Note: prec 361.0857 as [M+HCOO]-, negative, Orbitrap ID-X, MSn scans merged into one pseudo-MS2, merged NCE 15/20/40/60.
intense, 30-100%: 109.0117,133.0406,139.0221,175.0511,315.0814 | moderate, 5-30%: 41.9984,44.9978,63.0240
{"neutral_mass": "316.0882", "precursor_ion": "C17H17N2O5S-", "fragments": "315.0814 C16H15N2O3S-, 175.0511 C9H7N2O2-, 139.0221 C7H7OS-, 133.0406 C7H5N2O-, 109.0117 C6H5S-", "neutral_losses": "CH2O2 (formic acid from the adduct) to 315.0814", "diagnostic_ions": "41.9984 = cyanate", "formula": "C16H16N2O3S", "rdbe": "10", "groups": "amide; benzene ring; thiophene", "smiles": "CC(=O)Nc1cccc(NC(=O)c2cc3c(s2)CCOC3)c1"}
